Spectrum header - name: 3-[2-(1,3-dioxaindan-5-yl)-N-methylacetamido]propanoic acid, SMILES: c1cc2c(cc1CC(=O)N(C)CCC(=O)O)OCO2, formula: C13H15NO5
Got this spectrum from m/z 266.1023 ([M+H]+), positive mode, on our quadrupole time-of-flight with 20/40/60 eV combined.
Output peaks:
strong (>30%): 104.071 [C4H10NO2+] 135.044 [C8H7O2+]
medium (5-30%): 77.038 [C6H5+] 86.060 [C4H8NO+] 105.034 [C7H5O+] 248.091 [C13H14NO4+] 266.103 [C13H16NO5+]
weak (<5%): 79.054 [C6H7+] 206.082 [C11H12NO3+]
Ion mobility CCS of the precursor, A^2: 157.8
